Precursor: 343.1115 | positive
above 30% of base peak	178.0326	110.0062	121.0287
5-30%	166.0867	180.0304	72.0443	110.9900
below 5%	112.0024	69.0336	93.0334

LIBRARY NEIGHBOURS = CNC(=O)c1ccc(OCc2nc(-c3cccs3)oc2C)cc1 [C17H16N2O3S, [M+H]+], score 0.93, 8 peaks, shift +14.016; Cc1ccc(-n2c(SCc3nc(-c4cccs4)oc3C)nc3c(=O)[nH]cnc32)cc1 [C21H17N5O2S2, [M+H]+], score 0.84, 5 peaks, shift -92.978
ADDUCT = [M+H]+
FORMULA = C18H18N2O3S
FRAGMENTS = 178.0326 C9H8NOS+; 166.0867 C9H12NO2+; 121.0287 C7H5O2+
SMILES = Cc1oc(-c2ccsc2)nc1COc1ccc(C(=O)N(C)C)cc1
INSTRUMENT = Bruker timsTOF Pro 2
COLLISION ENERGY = 40 eV
CCS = 180.7
